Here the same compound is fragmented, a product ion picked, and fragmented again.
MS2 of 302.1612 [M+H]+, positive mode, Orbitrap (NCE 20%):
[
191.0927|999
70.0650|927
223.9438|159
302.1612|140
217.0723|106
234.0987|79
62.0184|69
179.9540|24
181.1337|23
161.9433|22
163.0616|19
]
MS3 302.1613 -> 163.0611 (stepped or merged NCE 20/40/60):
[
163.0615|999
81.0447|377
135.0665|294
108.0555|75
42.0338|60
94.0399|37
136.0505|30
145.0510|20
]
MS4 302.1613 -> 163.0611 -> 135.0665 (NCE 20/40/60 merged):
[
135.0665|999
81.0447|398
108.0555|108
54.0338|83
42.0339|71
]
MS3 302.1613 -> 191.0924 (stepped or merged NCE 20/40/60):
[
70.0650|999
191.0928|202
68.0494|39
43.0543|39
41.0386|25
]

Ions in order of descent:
C15H20N5O2+ -(C8H13NO)-> C7H7N4O+ -(CO)-> C6H7N4+
C15H20N5O2+ -(C6H9NO)-> C9H11N4O+
formula	C15H19N5O2
smiles	N#Cc1nccnc1OC1CCN(C(=O)NC2CCCC2)C1
